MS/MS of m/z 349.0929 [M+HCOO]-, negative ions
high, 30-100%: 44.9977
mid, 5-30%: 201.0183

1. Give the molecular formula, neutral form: C16H16O6
2. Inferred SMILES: CC(C)(O)C(O)COc1c2ccoc2cc2oc(=O)ccc12
3. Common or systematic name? Oxypeucedanin
4. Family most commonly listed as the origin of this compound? Apiaceae
5. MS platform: Orbitrap ID-X
6. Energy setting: NCE 20
